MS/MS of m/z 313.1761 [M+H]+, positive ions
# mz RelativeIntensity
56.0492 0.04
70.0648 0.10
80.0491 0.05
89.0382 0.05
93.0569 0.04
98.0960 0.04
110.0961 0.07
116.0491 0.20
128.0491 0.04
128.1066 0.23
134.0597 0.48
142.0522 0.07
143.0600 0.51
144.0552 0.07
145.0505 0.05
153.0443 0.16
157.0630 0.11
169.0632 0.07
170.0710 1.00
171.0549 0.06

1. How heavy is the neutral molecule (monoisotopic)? 312.1699
2. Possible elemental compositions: C13H26F2N2O2S (+1.7 ppm), C16H20N6O (-3.3 ppm), C8H22ClFN10 (-4.2 ppm), C13H29O6P (-4.3 ppm); 16 CHNOPSFCl formulas within 5 ppm
3. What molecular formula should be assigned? C16H20N6O
4. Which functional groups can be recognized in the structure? tertiary amine, benzene ring, morpholine, imidazole
5. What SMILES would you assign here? CC1CN(Cc2cn(-c3ccc4nc[nH]c4c3)nn2)CC(C)O1
6. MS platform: Orbitrap ID-X
7. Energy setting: NCE 60%
